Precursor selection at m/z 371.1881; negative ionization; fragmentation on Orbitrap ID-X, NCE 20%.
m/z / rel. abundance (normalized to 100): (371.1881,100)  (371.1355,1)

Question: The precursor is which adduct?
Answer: [M-H]-
Question: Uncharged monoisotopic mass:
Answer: 372.1950
Question: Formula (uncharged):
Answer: C23H24N4O
